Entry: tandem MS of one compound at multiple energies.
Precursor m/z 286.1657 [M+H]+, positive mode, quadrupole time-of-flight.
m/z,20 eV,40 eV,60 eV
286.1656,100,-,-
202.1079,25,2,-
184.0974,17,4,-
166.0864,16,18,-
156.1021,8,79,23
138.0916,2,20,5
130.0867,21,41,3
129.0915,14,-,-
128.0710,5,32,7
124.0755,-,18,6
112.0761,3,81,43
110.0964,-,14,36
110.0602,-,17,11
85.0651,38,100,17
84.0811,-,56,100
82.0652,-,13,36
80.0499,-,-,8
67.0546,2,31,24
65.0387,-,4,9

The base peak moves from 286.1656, C14H24NO5+, at the lowest energy to 84.0811, C5H10N+, at the highest.
Proposed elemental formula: C14H23NO5
What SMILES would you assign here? CC(OCC1CCCO1)C(=O)N1CCCC(C(=O)O)C1
